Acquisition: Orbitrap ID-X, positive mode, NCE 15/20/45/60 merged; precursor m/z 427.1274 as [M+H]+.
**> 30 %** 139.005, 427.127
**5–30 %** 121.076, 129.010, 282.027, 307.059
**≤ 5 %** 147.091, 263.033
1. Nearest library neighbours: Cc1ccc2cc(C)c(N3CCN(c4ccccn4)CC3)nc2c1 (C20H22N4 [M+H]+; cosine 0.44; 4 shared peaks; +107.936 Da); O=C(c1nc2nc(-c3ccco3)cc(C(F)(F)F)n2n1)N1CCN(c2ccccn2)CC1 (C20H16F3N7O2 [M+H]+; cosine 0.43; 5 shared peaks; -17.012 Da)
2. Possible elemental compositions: C18H23FN4O3S2 (+1.3 ppm), C20H19ClN6O3 (-1.4 ppm), C21H22F3O4P (-1.5 ppm), C11H27ClN4O9S (+3.3 ppm); 132 CHNOPSFCl formulas within 5 ppm
3. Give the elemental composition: C20H19ClN6O3
4. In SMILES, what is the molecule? c1cc(-n2nc(C(=O)N3CCN(c4ccccn4)CC3)c(=O)n(C)c2=O)ccc1Cl
